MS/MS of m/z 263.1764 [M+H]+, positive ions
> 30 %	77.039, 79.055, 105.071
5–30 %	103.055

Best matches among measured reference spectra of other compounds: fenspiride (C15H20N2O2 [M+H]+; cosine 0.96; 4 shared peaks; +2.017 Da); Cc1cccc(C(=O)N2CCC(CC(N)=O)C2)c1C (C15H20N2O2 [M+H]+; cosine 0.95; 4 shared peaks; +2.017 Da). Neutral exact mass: 262.1681. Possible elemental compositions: C8H22N8S (+1.2 ppm), C14H27ClO2 (-3.2 ppm), C15H22N2O2 (+3.8 ppm), C10H23ClN6 (+7.1 ppm), C12H26N2O2S (-9.1 ppm); 8 CHNOPSFCl formulas within 10 ppm. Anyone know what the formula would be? C15H22N2O2. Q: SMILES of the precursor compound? Cc1ccccc1CNCC1(C(N)=O)CCOCC1. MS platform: Bruker timsTOF Pro 2. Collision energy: 60 eV.
